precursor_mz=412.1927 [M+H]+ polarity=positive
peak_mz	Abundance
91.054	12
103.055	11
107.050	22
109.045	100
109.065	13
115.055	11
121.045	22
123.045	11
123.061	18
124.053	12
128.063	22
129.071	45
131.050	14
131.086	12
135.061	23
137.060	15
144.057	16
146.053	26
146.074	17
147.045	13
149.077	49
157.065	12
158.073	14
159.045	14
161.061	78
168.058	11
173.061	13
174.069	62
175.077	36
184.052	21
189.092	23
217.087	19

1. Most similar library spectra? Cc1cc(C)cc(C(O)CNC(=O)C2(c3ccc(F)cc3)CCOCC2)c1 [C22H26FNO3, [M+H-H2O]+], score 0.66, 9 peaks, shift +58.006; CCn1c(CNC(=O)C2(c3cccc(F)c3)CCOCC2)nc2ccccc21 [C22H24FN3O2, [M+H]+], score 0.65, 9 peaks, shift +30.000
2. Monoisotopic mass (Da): 411.1846
3. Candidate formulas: C24H26FNO4 (+2.0 ppm), C14H27F2N7O3S (-2.4 ppm), C20H25N7OS (+3.1 ppm), C12H26F5N7OS (+3.5 ppm); 98 CHNOPSFCl formulas within 10 ppm
4. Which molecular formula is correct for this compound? C24H26FNO4
5. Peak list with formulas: 149.077 C10H10F+; 146.053 C10H7F+; 135.061 C9H8F+; 109.045 C7H6F+; 107.050 C7H7O+
6. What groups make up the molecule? amide, methoxy, benzene ring, aryl fluoride
7. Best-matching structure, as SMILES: COc1ccc2c(c1)C1(CCO2)CC1C(=O)NC1(c2cccc(F)c2)CCOCC1
8. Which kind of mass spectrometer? Bruker timsTOF Pro 2
9. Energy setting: 60 eV
10. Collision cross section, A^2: 187.5
